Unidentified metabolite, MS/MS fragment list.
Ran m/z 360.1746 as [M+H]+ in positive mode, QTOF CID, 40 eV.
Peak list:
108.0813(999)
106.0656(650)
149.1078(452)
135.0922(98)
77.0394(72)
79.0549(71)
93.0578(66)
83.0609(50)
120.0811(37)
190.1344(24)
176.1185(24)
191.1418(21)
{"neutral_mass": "359.1667", "precursor_ion": "C19H26N3O2S+", "fragments": "149.1078 C9H13N2+, 135.0922 C8H11N2+, 120.0811 C8H10N+, 108.0813 C7H10N+, 106.0656 C7H8N+, 93.0578 C6H7N+, 83.0609 C4H7N2+, 77.0394 C6H5+", "diagnostic_ions": "77.0394 = phenyl", "formula": "C19H25N3O2S", "groups": "tertiary amine, sulfonamide, benzene ring, pyridine, piperazine", "smiles": "Cc1cncc(CN2CCN(S(=O)(=O)c3cc(C)ccc3C)CC2)c1"}
